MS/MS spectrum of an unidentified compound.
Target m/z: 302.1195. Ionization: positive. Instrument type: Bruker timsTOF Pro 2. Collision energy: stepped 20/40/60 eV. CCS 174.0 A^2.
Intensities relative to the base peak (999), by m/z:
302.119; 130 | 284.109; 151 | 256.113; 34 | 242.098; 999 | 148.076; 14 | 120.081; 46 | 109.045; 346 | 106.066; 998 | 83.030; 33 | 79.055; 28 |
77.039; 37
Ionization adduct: [M+H]+. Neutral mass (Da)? 301.1114. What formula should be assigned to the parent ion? C17H17FNO3+. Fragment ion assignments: 284.109 C17H15FNO2+; 256.113 C16H15FNO+; 242.098 C15H13FNO+; 109.045 C7H6F+; 77.039 C6H5+. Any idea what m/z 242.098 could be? C15H13FNO+. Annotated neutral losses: H2O (water) to 284.109; CH2O2 (formic acid (or H2O + CO)) to 256.113; C2H4O2 (acetic acid) to 242.098. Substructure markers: 109.045 = fluorobenzyl, 77.039 = phenyl. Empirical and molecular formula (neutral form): C17H16FNO3. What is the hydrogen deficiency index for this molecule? 10. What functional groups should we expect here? carboxylic acid; amide; benzene ring; aryl fluoride. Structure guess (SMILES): O=C(O)CCc1ccc(NC(=O)Cc2ccc(F)cc2)cc1.
